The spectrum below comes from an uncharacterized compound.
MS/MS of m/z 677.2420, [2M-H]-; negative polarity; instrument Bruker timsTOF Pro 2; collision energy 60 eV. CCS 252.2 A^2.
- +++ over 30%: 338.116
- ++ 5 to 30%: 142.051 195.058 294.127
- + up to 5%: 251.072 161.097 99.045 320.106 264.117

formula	C17H22ClNO4
smiles	CCCC(NC(=O)C1(c2cccc(Cl)c2)CCOCC1)C(=O)O
